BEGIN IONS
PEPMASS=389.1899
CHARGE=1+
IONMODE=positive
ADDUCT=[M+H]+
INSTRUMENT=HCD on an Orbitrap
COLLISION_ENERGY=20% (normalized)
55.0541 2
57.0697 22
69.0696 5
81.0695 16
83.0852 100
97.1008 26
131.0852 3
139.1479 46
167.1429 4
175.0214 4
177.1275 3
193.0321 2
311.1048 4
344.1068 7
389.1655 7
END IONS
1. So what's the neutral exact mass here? 388.1821
2. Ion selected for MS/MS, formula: C21H29N2O3S+
3. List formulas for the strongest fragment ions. 139.1479 C10H19+; 97.1008 C7H13+; 83.0852 C6H11+; 81.0695 C6H9+; 57.0697 C4H9+
4. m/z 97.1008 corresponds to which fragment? C7H13+
5. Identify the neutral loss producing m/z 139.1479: C11H10N2O3S
6. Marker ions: 57.0697 = butyl cation
7. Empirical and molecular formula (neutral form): C21H28N2O3S
8. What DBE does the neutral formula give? 9
9. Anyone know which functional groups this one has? amide; sulfonamide; benzene ring
10. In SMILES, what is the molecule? CCCCC1CCC(C(=O)NNS(=O)(=O)c2ccc3ccccc3c2)CC1
